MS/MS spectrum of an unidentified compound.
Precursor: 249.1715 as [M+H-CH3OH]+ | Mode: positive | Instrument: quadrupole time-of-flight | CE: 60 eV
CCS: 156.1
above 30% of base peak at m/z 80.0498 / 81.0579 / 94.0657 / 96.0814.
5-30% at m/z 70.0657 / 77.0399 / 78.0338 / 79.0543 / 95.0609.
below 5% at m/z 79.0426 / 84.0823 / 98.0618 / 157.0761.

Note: [M+H-CH3OH]+ assumed; M = 249.1715 + 31.0189 = 280.1904 Da.
Mass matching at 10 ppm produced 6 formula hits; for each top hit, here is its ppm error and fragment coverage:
C14H24N4O2 +1.8 ppm, 99%
C11H25FN4O3 -2.3 ppm, 50%
C12H29N2O3P -4.1 ppm, 48%
C13H29ClN2O2 -4.7 ppm, 3%
The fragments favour C14H24N4O2 (+1.8 ppm; RDBE 5).
Peak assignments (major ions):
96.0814 C6H10N+, loss of C7H11N3O
95.0609 C5H7N2+, loss of C8H14N2O
94.0657 C6H8N+, loss of C7H13N3O
81.0579 C5H7N+, loss of C8H14N3O
80.0498 C5H6N+, loss of C8H15N3O
79.0543 C6H7+, loss of C7H14N4O
79.0426 C5H5N+, loss of C8H16N3O
78.0338 C5H4N+, loss of C8H17N3O
70.0657 C4H8N+, loss of C9H13N3O
Everything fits 2-methoxy-N-methyl-2-(1-methyl-1H-pyrazol-4-yl)-N-(1-methylpiperidin-4-yl)acetamide, C14H24N4O2, SMILES COC(C(=O)N(C)C1CCN(C)CC1)c1cnn(C)c1.
